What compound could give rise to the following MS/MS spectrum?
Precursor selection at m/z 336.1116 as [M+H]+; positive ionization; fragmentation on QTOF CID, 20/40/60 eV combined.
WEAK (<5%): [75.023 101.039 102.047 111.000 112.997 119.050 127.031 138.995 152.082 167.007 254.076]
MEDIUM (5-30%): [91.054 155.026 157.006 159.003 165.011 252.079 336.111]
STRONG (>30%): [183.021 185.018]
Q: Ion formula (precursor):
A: C16H19ClN3O3+
Q: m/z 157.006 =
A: C7H6ClO2+
Q: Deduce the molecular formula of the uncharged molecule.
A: C16H18ClN3O3
Q: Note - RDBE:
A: 9
Q: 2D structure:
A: Cc1nc(C2CCCN2Cc2cc(Cl)c3c(c2)OCCO3)no1
Q: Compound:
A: 3-{1-[(8-chloro-2,3-dihydro-1,4-benzodioxin-6-yl)methyl]pyrrolidin-2-yl}-5-methyl-1,2,4-oxadiazole
